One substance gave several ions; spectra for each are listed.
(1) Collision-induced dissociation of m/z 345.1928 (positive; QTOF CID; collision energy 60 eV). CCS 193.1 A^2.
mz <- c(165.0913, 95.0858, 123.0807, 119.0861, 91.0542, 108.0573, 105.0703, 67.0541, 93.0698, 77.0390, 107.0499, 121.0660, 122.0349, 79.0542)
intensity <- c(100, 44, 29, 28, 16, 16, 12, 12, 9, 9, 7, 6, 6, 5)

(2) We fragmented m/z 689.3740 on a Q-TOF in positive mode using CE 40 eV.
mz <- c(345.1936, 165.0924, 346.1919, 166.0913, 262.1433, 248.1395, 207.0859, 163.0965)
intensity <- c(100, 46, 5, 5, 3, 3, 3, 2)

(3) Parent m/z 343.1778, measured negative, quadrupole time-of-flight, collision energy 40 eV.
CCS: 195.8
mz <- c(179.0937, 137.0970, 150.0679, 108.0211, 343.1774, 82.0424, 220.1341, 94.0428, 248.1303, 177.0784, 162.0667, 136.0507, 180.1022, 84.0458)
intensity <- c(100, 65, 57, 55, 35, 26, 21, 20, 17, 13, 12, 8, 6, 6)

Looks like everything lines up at 344.1855 from 345.1928 as [M+H]+; 344.1834 from 689.3740 as [2M+H]+; 344.1851 from 343.1778 as [M-H]- neutral.
Predicted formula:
C18H24N4O3
Annotate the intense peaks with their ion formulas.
from the [M+H]+ precursor, 165.0913 C10H13O2+; 123.0807 C8H11O+; 119.0861 C9H11+; 95.0858 C7H11+; 91.0542 C7H7+
Common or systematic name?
1-(5-tert-butyl-2-methylfuran-3-carbonyl)-N-(1H-pyrazol-4-yl)pyrrolidine-3-carboxamide
Q: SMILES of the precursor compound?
Cc1oc(C(C)(C)C)cc1C(=O)N1CCC(C(=O)Nc2cn[nH]c2)C1
